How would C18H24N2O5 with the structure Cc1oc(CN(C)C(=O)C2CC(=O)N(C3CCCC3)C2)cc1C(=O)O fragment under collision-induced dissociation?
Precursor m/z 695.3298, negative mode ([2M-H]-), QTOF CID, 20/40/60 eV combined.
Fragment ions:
peak_mz	Int.	ion
347.1613	100	C18H23N2O5-
303.1711	30	C17H23N2O3-
249.1244	25	C13H17N2O3-
124.0769	4	C7H10NO-
CCS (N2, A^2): 263.0
